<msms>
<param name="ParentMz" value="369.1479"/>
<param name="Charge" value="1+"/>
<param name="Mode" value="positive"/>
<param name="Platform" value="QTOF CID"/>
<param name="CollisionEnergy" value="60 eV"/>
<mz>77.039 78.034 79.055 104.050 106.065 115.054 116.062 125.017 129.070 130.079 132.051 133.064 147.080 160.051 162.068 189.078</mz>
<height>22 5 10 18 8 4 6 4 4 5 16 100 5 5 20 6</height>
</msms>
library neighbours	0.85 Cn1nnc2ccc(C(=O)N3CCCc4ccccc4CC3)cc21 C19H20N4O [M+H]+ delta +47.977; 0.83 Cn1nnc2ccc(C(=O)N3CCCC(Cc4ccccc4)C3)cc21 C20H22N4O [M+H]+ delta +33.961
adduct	[M+H]+
formula	C20H21ClN4O
fragments	189.078 C9H9N4O+, 106.065 C7H8N+, 104.050 C7H6N+, 79.055 C6H7+, 77.039 C6H5+
groups	amide; benzene ring; piperidine; aryl chloride
smiles	Cn1nnc2ccc(C(=O)N3CCC(C)(c4cccc(Cl)c4)CC3)cc21
